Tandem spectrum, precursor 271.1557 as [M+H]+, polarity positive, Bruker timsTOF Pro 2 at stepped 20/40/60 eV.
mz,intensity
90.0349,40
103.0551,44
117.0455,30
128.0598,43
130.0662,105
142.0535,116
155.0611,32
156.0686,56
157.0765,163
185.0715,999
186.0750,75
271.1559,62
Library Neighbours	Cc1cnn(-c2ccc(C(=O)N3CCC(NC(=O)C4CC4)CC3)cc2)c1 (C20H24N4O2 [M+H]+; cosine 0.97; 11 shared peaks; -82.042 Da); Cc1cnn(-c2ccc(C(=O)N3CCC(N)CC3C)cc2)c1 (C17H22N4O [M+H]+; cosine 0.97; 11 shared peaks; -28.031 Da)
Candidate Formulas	C15H18N4O (+1.3 ppm), C12H19FN4O2 (-2.9 ppm), C14H23ClN2O (-5.4 ppm), C14H22O5 (+6.3 ppm), C11H24ClFN2O2 (-9.7 ppm); 16 CHNOPSFCl formulas within 10 ppm
Formula	C15H18N4O
Groups	amide; primary amine; benzene ring; pyrrolidine; pyrazole
Smiles	Cc1cnn(-c2ccc(C(=O)N3CCC(N)C3)cc2)c1
